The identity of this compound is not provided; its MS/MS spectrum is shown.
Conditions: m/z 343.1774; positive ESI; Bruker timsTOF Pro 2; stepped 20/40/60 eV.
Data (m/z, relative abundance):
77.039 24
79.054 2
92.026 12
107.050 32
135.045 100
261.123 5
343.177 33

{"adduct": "[M+H]+", "formula": "C18H22N4O3", "groups": "amide, methoxy, aniline nitrogen, benzene ring", "smiles": "COc1cccc(C(=O)N2CCCN(c3nc(C4CC4)no3)CC2)c1", "name": "1-(3-cyclopropyl-1,2,4-oxadiazol-5-yl)-4-(3-methoxybenzoyl)-1,4-diazepane"}
